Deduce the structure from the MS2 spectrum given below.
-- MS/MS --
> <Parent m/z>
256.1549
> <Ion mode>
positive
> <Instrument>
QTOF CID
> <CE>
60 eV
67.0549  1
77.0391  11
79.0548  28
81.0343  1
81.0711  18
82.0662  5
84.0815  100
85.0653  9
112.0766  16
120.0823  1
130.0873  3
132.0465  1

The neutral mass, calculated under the [M+H]+ assumption, is 256.1549 - 1.0073 = 255.1476 Da.
Q: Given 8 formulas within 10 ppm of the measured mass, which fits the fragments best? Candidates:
C13H21NO4 +2.2 ppm, 99%
C14H17N5 -3.0 ppm, 90%
C11H18FN5O -7.5 ppm, 98%
C14H22FNS +7.5 ppm, 85%
Flag: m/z 130.0873 has no C11H18FN5O-derived formula; C13H21NO4 gives C6H12NO2+.
Selected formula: C13H21NO4 (error +2.2 ppm, RDBE 4).
Key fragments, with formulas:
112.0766 C6H10NO+, loss of C7H12O3
85.0653 C5H9O+, loss of C8H13NO3
84.0815 C5H10N+, loss of C8H12O4; tetrahydropyridinium (piperidine type)
82.0662 C5H8N+, loss of C8H14O4
81.0711 C6H9+, loss of C7H13NO4
79.0548 C6H7+, loss of C7H15NO4
77.0391 C6H5+, loss of C7H17NO4
Annotation: O=C(O)C1CCCN(C(=O)CC2CCCCO2)C1, C13H21NO4
